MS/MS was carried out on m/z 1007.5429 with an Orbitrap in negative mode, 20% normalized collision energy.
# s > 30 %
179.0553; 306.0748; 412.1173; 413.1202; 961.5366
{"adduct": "[M+HCOO]-", "neutral_losses": "CH2O2 (formic acid from the adduct) to 961.5366", "formula": "C48H82O19", "smiles": "CC(CCC(OC1OC(COC2OC(CO)C(O)C(O)C2O)C(O)C(O)C1OC1OC(CO)C(O)C(O)C1O)C(C)(C)O)C1CCC2(C)C3CC=C4C(CCC(O)C4(C)C)C3(C)C(O)CC12C", "name": "Mogroside III A1"}
